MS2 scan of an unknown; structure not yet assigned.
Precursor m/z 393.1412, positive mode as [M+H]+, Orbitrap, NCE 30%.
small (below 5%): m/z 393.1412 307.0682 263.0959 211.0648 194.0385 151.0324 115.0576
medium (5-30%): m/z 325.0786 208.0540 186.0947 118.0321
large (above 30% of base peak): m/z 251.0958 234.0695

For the [M+H]+ case the neutral comes to 393.1412 - 1.0073 = 392.1339 Da.
5 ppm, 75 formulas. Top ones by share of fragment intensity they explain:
C18H24N4O2S2 -0.4 ppm, 100%
C17H26ClFN2O3S +0.6 ppm, 100%
C15H22F2N4O4S +2.4 ppm, 100%
Equal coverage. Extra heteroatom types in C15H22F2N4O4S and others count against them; C18H24N4O2S2 stands (-0.4 ppm, RDBE 9).
Interpreting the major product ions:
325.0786 C13H17N4O2S2+, loss of C5H8
251.0958 C11H15N4OS+, loss of C7H10OS
234.0695 C11H12N3OS+, loss of C7H13NOS
186.0947 C9H16NOS+, loss of C9H9N3OS
118.0321 C4H8NOS+, loss of C14H17N3OS
So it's O=C(CSC1CCCC1)NCCn1nc(-c2cccs2)n(C2CC2)c1=O, which fits C18H24N4O2S2.
